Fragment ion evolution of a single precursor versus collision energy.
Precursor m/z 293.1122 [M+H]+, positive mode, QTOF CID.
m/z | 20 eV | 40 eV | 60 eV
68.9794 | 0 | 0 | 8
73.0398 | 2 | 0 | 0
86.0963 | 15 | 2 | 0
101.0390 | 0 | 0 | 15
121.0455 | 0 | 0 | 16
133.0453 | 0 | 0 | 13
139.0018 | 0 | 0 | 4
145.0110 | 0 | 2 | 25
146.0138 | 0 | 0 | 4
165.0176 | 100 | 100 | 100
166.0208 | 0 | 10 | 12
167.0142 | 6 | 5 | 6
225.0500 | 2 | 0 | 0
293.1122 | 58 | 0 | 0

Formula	C15H17FN2OS
Smiles	c12ccc(F)cc1cc(CNC(=O)NC(C)C1CC1)s2
